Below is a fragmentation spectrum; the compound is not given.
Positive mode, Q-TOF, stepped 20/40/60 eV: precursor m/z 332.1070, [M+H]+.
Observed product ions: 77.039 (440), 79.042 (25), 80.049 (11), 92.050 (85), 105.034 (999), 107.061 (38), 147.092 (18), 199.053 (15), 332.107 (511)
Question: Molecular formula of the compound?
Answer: C16H17N3O3S
Question: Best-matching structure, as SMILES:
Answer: O=C(c1ccccc1)N1CC(S(=O)(=O)NCc2cccnc2)C1
